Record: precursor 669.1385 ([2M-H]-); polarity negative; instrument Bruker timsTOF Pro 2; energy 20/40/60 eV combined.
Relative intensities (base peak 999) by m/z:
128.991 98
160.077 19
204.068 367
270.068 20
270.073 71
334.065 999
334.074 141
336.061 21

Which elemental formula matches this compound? C17H15ClFNO3
Which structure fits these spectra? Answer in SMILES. c1(F)cc(Cl)ccc1C(=O)Nc1ccc(CC(C)C(=O)O)cc1
